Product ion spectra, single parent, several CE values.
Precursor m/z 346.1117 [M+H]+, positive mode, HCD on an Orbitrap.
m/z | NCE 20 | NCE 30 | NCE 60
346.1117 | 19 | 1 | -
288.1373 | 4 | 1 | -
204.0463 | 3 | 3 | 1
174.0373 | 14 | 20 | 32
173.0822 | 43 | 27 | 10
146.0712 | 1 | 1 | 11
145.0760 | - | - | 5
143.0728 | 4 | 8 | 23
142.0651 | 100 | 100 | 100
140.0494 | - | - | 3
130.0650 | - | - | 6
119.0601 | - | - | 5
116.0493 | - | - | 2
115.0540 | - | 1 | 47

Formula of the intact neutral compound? C19H15N5S
What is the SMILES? c1nc2ccccc2cc1CSc1nnc2n(C)c3ccccc3n12
